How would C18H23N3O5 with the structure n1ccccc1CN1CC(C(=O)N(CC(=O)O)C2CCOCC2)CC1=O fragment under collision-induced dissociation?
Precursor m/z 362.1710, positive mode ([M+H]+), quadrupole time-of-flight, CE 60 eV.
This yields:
# +++, over 30%
92.050 [C6H6N+] 121.077 [C7H9N2+]
# ++, 5 to 30%
147.093 [C9H11N2+] 203.082 [C11H11N2O2+] 221.092 [C11H13N2O3+]
# +, up to 5%
109.077 [C6H9N2+] 157.077 [C10H9N2+] 175.087 [C10H11N2O+]
